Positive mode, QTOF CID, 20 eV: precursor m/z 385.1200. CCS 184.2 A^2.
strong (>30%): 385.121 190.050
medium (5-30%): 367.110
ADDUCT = [M+H]+
FORMULA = C20H17FN2O5
PRECURSOR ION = C20H18FN2O5+
NEUTRAL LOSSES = H2O (water) to 367.110
GROUPS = carboxylic acid; amide; lactam; benzene ring; aryl fluoride
SMILES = CC1Oc2c(cccc2C(=O)N2CCc3c(F)ccc(C(=O)O)c3C2)NC1=O
